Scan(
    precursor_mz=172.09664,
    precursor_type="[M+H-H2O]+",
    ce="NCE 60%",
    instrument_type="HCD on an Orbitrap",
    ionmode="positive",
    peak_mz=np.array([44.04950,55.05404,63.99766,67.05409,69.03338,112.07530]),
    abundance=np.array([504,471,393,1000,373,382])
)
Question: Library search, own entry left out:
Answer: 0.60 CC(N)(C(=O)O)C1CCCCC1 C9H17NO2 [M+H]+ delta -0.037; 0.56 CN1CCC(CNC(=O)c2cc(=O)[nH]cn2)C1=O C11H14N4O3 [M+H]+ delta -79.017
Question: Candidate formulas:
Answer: C8H15NO4 (-1.0 ppm)
Question: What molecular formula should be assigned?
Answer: C8H15NO4
Question: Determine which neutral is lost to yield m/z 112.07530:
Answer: C2H4O2
Question: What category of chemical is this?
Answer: Organoheterocyclic compounds / Indolizidines
Question: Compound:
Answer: castanospermine
Question: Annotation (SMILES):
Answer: C1CN2CC(O)C(O)C(O)C2C1O
